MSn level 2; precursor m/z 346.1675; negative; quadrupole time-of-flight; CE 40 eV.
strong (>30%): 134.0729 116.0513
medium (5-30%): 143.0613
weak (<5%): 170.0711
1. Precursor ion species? [M-H]-
2. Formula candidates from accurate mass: C20H21N5O (+0.5 ppm), C11H27ClFN5O4 (+3.5 ppm), C17H25N5OS (-9.2 ppm); 39 CHNOPSFCl formulas within 10 ppm
3. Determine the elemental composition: C20H21N5O
4. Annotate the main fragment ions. 143.0613 C9H7N2-, 134.0729 C7H8N3-
5. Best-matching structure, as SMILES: c1ccc(-n2nccc2C2OCCC2Nc2ccnc(C3CC3)n2)cc1
